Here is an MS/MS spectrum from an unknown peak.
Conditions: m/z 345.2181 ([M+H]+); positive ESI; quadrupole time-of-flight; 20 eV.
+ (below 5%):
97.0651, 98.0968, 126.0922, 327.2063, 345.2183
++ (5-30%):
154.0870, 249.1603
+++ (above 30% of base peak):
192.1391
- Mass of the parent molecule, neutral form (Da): 344.2100
- Lost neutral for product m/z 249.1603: C6H8O
- Which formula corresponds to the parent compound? C20H28N2O3
- Determine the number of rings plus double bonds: 8
- Report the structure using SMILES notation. O=C(NCC(=O)N1CCC(COc2ccccc2)CC1)C1CCCC1
- What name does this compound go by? N-{2-oxo-2-[4-(phenoxymethyl)piperidin-1-yl]ethyl}cyclopentanecarboxamide
